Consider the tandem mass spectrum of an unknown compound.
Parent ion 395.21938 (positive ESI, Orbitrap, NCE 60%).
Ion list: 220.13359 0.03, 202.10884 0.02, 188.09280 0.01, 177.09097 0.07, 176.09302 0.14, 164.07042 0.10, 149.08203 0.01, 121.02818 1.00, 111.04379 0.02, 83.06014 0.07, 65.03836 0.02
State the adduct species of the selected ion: [M+H]+
Neutral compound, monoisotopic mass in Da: 394.2117
Best-fit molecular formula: C21H26N6O2
Canonical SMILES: C(CC)COc1ccc(C(=O)NCCNc2cc(-n3ccnc3C)ncn2)cc1
